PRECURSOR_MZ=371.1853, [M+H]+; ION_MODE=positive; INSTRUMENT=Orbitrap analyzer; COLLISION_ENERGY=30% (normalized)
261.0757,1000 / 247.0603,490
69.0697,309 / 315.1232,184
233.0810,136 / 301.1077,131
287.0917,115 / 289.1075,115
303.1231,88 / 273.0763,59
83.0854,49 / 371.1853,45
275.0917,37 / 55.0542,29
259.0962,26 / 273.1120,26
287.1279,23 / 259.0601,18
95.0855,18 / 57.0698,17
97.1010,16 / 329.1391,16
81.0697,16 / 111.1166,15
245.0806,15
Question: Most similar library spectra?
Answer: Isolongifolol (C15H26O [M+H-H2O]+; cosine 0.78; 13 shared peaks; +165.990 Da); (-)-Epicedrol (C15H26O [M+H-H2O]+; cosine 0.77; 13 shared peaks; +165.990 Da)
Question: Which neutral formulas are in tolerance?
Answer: C22H26O5 (0.0 ppm), C15H32ClN2O4P (-2.2 ppm), C16H27N4O4P (+2.8 ppm), C15H24ClFN8 (-4.4 ppm); 31 CHNOPSFCl formulas within 5 ppm
Question: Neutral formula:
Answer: C22H26O5
Question: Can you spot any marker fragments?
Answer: 69.0697 = prenyl cation
Question: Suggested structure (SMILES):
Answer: COC1=C(C)C(=O)c2c(cc(O)c3c2OC(C)C3(C)CCC=C(C)C)C1=O
Question: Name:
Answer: Furaquinocin C
